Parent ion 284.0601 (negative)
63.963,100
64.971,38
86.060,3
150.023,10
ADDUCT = [M-H]-
CANDIDATE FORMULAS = C7H14Cl2FN7 (+0.7 ppm), C12H15NO5S (+1.0 ppm), C10H17F2NO2S2 (+1.8 ppm), C9H13F2NO7 (+4.8 ppm), C10H14F3NO3S (+9.6 ppm); 36 CHNOPSFCl formulas within 10 ppm
FORMULA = C12H15NO5S
FRAGMENTS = 150.023 C4H8NO3S-, 64.971 HO2S-, 63.963 O2S-
GROUPS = carboxylic acid; sulfonamide; benzene ring; morpholine
SMILES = c1cc(C(=O)O)cc(S(=O)(=O)N2CCOCC2)c1C
INSTRUMENT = Bruker timsTOF Pro 2
COLLISION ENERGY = 60 eV
CCS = 165.1
